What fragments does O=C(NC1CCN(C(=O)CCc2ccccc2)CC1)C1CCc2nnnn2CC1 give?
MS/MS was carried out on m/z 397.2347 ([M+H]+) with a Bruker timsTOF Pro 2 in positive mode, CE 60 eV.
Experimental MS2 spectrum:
# HIGH
84.081, 91.054, 105.070, 112.076
# MID
69.070, 77.038, 79.055, 82.065, 103.055, 154.100
# LOW
94.066, 127.087
